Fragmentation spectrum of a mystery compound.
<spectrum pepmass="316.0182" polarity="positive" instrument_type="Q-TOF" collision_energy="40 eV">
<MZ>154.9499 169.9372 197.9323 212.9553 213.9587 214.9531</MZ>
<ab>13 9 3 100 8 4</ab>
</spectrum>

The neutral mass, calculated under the [M+H]+ assumption, is 316.0182 - 1.0073 = 315.0109 Da.
Allowing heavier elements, C12H14BrNO4 fits at +1.0 ppm (RDBE 6).
Observed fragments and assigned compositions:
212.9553 C8H6BrO2+, loss of C4H9NO2
197.9323 C7H3BrO2+, loss of C5H12NO2
169.9372 C6H3BrO+, loss of C6H12NO3
154.9499 C6H4Br+, loss of C6H11NO4
Annotation: COc1cc(Br)ccc1C(=O)NCCCC(=O)O, C12H14BrNO4
